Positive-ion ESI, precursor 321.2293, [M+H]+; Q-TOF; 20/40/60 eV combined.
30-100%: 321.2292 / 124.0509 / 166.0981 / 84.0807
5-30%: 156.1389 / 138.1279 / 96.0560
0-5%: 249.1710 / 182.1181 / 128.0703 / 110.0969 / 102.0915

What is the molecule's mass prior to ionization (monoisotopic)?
320.2212
What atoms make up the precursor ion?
C17H29N4O2+
Main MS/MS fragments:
166.0981 C8H12N3O+, 156.1389 C9H18NO+, 138.1279 C9H16N+, 124.0509 C5H6N3O+, 84.0807 C5H10N+
Fragment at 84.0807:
C5H10N+
The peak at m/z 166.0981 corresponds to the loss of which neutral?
C9H17NO
Anything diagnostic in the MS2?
84.0807 = tetrahydropyridinium (piperidine type)
MolecularFormula:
C17H28N4O2
RDBE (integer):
6
functional_groups:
urea, piperidine, pyrazole
Compound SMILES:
Cc1cc(NC(=O)N2CCC(OC3CCC3)CC2)nn1C(C)C
